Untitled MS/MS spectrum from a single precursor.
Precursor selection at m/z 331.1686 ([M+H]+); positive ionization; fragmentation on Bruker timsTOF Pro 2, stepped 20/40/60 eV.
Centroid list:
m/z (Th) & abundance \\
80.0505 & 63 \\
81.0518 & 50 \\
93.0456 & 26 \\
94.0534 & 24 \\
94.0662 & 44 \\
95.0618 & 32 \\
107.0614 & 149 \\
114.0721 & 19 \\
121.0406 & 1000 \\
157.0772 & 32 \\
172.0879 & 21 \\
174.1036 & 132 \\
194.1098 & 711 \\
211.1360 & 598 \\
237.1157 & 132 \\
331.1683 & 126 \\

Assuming [M+H]+, what neutral mass results? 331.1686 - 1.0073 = 330.1613 Da.
10 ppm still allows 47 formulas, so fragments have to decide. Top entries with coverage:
C18H23ClN4 +0.6 ppm, 98%
C13H20F2N6O2 -0.8 ppm, 100%
C16H19FN6O +2.7 ppm, 98%
C16H22N6S -4.1 ppm, 98%
Fragment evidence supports C16H19FN6O and C13H20F2N6O2 equally; accepted formula C16H19FN6O at +2.7 ppm with RDBE 10.
With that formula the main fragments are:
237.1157 C11H14FN4O+, loss of C5H6N2
211.1360 C10H16FN4+, loss of C6H4N2O
194.1098 C10H13FN3+, loss of C6H7N3O
174.1036 C7H13FN3O+, loss of C9H7N3
121.0406 C6H5N2O+, loss of C10H15FN4
Conclusion: 3-{[(2S,4S)-4-fluoro-1-[(pyrimidin-2-yl)methyl]pyrrolidin-2-yl]methyl}-1-(pyridin-3-yl)urea, C16H19FN6O, c1ccncc1NC(=O)NCC1CC(F)CN1Cc1ncccn1.
